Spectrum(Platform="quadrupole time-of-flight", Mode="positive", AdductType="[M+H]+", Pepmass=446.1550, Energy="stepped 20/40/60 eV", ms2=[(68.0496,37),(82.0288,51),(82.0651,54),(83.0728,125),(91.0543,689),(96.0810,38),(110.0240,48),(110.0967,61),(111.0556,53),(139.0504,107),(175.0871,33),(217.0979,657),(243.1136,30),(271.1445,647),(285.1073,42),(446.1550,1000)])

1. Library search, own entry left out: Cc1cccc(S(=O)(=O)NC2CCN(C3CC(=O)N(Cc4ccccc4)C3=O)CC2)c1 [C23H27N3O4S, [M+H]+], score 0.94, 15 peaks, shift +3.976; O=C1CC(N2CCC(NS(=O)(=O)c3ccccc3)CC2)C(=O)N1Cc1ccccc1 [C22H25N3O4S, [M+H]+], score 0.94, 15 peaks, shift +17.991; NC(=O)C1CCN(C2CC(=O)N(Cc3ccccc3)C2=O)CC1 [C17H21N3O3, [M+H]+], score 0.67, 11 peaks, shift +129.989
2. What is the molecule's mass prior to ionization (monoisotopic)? 445.1472
3. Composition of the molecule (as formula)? C22H24FN3O4S
4. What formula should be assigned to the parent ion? C22H25FN3O4S+
5. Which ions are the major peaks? 271.1445 C16H19N2O2+, 91.0543 C7H7+, 83.0728 C5H9N+
6. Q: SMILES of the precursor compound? O=C1CC(N2CCC(NS(=O)(=O)c3ccc(F)cc3)CC2)C(=O)N1Cc1ccccc1
